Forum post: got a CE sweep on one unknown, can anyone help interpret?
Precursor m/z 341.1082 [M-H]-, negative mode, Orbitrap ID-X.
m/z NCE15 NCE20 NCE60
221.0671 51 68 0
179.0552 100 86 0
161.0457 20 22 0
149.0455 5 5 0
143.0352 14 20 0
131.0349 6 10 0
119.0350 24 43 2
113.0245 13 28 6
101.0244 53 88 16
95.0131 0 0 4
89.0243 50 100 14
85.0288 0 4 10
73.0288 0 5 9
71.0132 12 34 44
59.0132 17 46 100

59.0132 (C2H3O2-) becomes the base peak at high energy, while 179.0552 (C6H11O6-) holds that role at low energy.
Formula	C12H22O11
Class	Organic oxygen compounds > Organooxygen compounds
Name	6-O-alpha-D-glucopyranosyl-beta-D-fructofuranose
Smiles	OCC1OC(OCC2OC(O)(CO)C(O)C2O)C(O)C(O)C1O
